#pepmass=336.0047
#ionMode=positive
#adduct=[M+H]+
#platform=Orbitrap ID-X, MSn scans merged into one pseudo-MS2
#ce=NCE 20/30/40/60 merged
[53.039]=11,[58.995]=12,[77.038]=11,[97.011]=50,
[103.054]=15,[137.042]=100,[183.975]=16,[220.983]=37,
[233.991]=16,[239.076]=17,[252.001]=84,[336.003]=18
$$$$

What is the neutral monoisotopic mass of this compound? 334.9979
What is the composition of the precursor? C15H15BrNOS+
Identify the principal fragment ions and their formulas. 252.001 C11H11BrNO+; 239.076 C15H13NS+; 220.983 C10H8BrN+; 137.042 C8H9S+; 97.011 C5H5S+
Give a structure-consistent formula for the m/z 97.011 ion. C5H5S+
Which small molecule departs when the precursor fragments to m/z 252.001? C4H4S
Structurally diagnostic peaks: 77.038 = phenyl
Molecular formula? C15H14BrNOS
DBE: 9
Detected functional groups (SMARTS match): aniline nitrogen; benzene ring; thiophene; aryl bromide
SMILES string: Brc1ccc2c(c1)C1OCCC1C(c1cccs1)N2
